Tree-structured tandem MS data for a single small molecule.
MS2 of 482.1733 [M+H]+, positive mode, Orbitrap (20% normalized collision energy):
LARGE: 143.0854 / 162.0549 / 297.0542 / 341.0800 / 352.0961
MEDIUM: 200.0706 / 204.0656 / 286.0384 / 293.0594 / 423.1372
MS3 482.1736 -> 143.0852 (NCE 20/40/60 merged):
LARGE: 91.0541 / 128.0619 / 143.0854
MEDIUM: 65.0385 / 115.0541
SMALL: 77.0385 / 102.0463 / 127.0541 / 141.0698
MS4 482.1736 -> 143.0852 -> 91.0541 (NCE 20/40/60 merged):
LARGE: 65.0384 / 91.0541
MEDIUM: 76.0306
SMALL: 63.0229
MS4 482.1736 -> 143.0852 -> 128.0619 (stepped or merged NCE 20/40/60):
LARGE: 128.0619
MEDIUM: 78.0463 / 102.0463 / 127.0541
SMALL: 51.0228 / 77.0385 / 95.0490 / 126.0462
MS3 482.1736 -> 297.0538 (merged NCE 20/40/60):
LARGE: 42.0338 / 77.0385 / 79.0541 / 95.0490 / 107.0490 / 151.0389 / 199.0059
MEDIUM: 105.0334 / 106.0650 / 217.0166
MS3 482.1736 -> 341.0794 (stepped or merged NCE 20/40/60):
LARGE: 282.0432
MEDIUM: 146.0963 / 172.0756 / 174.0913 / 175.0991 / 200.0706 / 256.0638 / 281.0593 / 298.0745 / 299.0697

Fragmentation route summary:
C25H28N3O5S+ -(C14H17N3O5S)-> C11H11+ -(C4H4)-> C7H7+
C25H28N3O5S+ -(C14H17N3O5S)-> C11H11+ -(CH3)-> C10H8+
C25H28N3O5S+ -(C13H15N)-> C12H13N2O5S+
{"formula": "C25H27N3O5S", "name": "N-(3-ETHYL-4-{4-METHOXY-3-[(4-PHENYL-1,2,3,6-TETRAHYDROPYRIDIN-1-YL)SULFONYL]PHENYL}-1,2-OXAZOL-5-YL)ACETAMIDE", "smiles": "CCc1noc(NC(C)=O)c1-c1ccc(OC)c(S(=O)(=O)N2CC=C(c3ccccc3)CC2)c1"}
